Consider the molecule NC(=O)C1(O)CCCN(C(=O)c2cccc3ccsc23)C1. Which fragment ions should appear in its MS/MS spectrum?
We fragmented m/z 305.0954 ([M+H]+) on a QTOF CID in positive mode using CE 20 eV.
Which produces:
Product m/z  Abundance  Ion
305.0958  22  C15H17N2O3S+
260.0745  20  C14H14NO2S+
161.0059  100  C9H5OS+
127.0871  13  C6H11N2O+
CCS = 164.7
